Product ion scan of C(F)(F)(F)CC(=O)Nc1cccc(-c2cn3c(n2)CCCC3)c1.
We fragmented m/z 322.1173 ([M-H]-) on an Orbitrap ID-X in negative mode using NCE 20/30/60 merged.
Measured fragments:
mz:41.9981 ab:5 (CNO-)
mz:210.0671 ab:35 (C12H8N3O-)
mz:212.1190 ab:35 (C13H14N3-)
mz:236.0826 ab:10
mz:238.0983 ab:32 (C14H12N3O-)
mz:258.1048 ab:22 (C14H13FN3O-)
mz:322.1171 ab:100 (C16H15F3N3O-)
